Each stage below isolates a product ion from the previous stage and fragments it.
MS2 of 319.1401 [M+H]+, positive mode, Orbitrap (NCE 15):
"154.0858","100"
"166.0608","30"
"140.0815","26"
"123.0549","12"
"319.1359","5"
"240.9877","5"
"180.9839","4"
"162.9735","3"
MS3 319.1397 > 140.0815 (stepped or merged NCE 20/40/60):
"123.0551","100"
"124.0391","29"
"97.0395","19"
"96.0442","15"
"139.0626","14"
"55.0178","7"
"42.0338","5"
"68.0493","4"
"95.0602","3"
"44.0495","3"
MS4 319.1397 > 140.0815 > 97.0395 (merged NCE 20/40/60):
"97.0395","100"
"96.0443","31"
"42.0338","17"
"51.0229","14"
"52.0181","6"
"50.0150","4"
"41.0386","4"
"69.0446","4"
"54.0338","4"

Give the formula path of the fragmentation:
C15H19N4O4+ -(C9H9NO3)-> C6H10N3O+ -(C2H5N)-> C4H5N2O+
Molecular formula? C15H18N4O4
Give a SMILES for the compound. COc1ccc(NC(=O)NCCn2ncccc2=O)c(OC)c1
